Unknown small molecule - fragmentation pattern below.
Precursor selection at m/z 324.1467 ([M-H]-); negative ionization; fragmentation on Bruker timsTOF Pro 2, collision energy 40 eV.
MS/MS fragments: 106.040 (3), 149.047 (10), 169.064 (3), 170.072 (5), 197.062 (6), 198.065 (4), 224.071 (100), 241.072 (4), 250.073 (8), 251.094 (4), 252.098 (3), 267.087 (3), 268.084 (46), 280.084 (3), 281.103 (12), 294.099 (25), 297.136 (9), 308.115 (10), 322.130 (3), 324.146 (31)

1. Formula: C17H19N5O2
2. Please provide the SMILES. CCC(C)NC(=O)c1ccc(Nc2ncnc3onc(C)c23)cc1
